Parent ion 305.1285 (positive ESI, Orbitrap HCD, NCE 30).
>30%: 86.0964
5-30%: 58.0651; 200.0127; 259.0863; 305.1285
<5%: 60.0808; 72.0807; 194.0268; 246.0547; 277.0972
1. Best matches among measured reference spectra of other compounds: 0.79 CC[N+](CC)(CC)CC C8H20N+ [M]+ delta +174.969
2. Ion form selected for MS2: [M+H]+
3. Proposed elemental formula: C11H20N4O4S
4. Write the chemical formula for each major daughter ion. 259.0863 C9H15N4O3S+, 246.0547 C8H12N3O4S+, 200.0127 C6H6N3O3S+, 86.0964 C5H12N+, 58.0651 C3H8N+
5. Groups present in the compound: ester, tertiary amine, sulfonamide, pyrazole
6. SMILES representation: CCOC(=O)c1cn[nH]c1S(=O)(=O)NCCN(C)CC
